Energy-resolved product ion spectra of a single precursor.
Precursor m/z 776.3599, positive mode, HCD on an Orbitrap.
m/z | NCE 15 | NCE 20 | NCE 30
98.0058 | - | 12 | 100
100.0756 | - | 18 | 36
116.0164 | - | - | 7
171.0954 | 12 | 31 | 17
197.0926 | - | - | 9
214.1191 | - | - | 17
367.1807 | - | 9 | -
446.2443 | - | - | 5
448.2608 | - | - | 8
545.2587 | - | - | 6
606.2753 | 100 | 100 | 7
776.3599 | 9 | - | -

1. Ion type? [M+H]+
2. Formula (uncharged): C40H53N7O5S2
3. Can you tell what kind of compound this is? Carboxylic acids and derivatives / Amino acids, peptides, and analogues
4. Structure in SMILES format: CC(C)c1nc(CN(C)C(=O)NC(CCN2CCOCC2)C(=O)NC(CCC(Cc2ccccc2)NC(=O)OCc2cncs2)Cc2ccccc2)cs1
5. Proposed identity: Cobicistat
